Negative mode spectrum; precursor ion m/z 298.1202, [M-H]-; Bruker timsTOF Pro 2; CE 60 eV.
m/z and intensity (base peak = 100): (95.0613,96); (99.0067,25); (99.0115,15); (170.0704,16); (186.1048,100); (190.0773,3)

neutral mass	299.1270
candidate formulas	C9H23ClN5O2P (-1.0 ppm), C16H17N3O3 (+1.6 ppm), C10H23Cl2N5O (-1.6 ppm), C11H18ClN7O (+4.5 ppm), C16H20ClF2N (+7.5 ppm); 32 CHNOPSFCl formulas within 10 ppm
formula	C16H17N3O3
fragments	186.1048 C11H12N3-; 170.0704 C10H8N3-; 99.0115 C7HN-; 95.0613 C5H7N2-
groups	carboxylic acid; lactam; benzene ring; pyrazole
smiles	Cc1cc(C)n(-c2cccc(N3CC(C(=O)O)CC3=O)c2)n1
name	1-[3-(3,5-dimethyl-1H-pyrazol-1-yl)phenyl]-5-oxopyrrolidine-3-carboxylic acid
